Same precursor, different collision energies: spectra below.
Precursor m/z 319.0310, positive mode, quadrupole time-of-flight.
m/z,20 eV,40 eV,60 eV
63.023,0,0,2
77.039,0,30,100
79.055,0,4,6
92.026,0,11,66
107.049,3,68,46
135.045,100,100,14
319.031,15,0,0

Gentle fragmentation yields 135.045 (C8H7O2+) as the main ion, while stronger fragmentation makes 77.039 (C6H5+) the main ion.
1. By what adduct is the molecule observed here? [M+H]+
2. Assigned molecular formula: C15H11ClN2O2S
3. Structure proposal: c1c(OC)cccc1C(=O)Nc1nc2ccc(Cl)cc2s1
